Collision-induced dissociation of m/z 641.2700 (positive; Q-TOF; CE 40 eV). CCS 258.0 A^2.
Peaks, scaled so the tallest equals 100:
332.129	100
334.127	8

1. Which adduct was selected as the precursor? [2M+Na]+
2. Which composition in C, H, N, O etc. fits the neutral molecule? C16H23NO3S
3. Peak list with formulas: 332.129 C16H23NNaO3S+
